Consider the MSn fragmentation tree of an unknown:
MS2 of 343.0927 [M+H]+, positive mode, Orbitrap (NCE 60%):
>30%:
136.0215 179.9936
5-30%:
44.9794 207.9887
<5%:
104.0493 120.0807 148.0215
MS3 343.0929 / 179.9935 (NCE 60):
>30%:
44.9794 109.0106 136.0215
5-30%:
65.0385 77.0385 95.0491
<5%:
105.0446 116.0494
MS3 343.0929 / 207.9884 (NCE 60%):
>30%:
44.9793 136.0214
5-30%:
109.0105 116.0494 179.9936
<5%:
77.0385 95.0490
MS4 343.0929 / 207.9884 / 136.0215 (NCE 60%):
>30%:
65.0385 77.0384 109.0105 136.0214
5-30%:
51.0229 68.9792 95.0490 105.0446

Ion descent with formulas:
C18H19N2OS2+, minus C10H13NO gives C8H6NS2+
C18H19N2OS2+, minus C9H13N gives C9H6NOS2+, minus C2OS gives C7H6NS+
Which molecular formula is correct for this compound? C18H18N2OS2
Structure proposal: CCc1cccc(C)c1NC(=O)CSc1nc2ccccc2s1
